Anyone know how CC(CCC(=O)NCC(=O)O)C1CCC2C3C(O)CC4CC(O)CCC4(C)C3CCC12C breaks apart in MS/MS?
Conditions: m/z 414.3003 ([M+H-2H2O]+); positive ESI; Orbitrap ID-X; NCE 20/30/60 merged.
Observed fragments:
119.085 100
76.039 68
107.085 49
81.070 46
201.164 45
414.301 40
95.085 36
93.070 35
105.070 33
133.101 33
91.054 30
158.081 30
